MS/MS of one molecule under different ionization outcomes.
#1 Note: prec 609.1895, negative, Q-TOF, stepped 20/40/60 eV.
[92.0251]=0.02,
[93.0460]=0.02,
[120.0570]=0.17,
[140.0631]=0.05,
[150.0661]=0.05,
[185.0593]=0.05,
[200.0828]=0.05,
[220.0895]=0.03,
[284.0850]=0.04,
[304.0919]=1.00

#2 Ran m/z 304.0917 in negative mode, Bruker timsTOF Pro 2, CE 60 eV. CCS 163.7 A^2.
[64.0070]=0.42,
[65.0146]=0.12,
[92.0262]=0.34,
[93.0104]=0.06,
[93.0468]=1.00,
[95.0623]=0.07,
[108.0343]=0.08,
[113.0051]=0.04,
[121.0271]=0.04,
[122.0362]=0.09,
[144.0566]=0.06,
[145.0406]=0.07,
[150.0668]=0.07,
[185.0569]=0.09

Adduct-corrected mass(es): 305.0984 from 609.1895 as [2M-H]-; 305.0990 from 304.0917 as [M-H]-.
Formula	C12H14F3N3O3
Fragments	from the [2M-H]- precursor, 304.0919 C12H13F3N3O3-, 284.0850 C12H12F2N3O3-, 200.0828 C11H10N3O-, 150.0661 C7H8N3O-, 120.0570 C6H6N3-
Smiles	CCn1cc(C(=O)N2CC(C(=O)O)C(C(F)(F)F)C2)cn1
